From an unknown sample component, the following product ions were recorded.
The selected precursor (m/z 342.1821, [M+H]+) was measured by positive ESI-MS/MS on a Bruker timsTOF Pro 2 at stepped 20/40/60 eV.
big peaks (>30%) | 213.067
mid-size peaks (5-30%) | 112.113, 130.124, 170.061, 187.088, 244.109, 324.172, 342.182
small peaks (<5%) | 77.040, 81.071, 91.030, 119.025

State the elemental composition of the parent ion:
C19H24N3O3+
Assigned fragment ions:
324.172 C19H22N3O2+; 213.067 C12H9N2O2+; 170.061 C11H8NO+; 130.124 C7H16NO+; 112.113 C7H14N+
Interpret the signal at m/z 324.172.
C19H22N3O2+
So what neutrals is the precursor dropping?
H2O (water) to 324.172
Substructure-indicative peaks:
77.040 = phenyl
What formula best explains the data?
C19H23N3O3
Hydrogen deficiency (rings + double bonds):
10
Molecular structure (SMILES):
CN(CC1(O)CCCC1)C(=O)Nc1cccc(Oc2ccccc2)n1
